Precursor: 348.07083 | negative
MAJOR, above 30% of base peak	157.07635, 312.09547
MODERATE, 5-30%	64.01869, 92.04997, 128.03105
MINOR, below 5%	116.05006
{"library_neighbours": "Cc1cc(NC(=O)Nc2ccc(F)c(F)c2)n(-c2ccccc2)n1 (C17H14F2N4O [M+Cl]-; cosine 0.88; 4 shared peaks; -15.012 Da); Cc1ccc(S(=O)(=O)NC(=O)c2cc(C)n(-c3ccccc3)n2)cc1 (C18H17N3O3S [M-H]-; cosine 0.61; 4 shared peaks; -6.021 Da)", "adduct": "[M+Cl]-", "formula": "C17H13F2N3O", "precursor_ion": "C17H13ClF2N3O-", "fragments": "157.07635 C10H9N2-, 128.03105 C6H4F2N-, 92.04997 C6H6N-, 64.01869 C4H2N-", "name": "N-(3,5-difluorophenyl)-5-methyl-1-phenyl-1H-pyrazole-4-carboxamide", "smiles": "c1(NC(=O)c2cnn(-c3ccccc3)c2C)cc(F)cc(F)c1", "instrument": "Orbitrap ID-X", "collision_energy": "merged NCE 15/20/60"}
